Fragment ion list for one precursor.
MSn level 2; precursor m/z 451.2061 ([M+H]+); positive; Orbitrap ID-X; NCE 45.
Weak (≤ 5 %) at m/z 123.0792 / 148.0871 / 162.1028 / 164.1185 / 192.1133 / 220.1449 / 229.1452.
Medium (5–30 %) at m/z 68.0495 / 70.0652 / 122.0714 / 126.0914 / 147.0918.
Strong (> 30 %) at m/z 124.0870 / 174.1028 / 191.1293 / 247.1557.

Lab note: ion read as [M+H]+, so M = 451.2061 - 1.0073 = 450.1988 Da.
Searched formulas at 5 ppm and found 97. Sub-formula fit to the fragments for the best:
C15H27FN8O7 +0.3 ppm, 99%
C21H25F3N6O2 -0.6 ppm, 100%
C19H30N8OS2 +0.9 ppm, 100%
C22H29F2N4O2P -1.8 ppm, 100%
Both C21H25F3N6O2 and C19H30N8OS2 account for the product ions equally. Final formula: C21H25F3N6O2 (-0.6 ppm, RDBE 11).
My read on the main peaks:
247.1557 C13H19N4O+, loss of C8H7F3N2O
191.1293 C10H15N4+, loss of C11H11F3N2O2
174.1028 C10H12N3+, loss of C11H14F3N3O2
70.0652 C4H8N+, loss of C17H18F3N5O2; pyrrolinium (proline/pyrrolidine immonium)
68.0495 C4H6N+, loss of C17H20F3N5O2
Conclusion: Leniolisib, C21H25F3N6O2, CCC(=O)N1CCC(Nc2ncnc3c2CN(c2cnc(OC)c(C(F)(F)F)c2)CC3)C1.
Any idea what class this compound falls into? Pyridopyrimidines
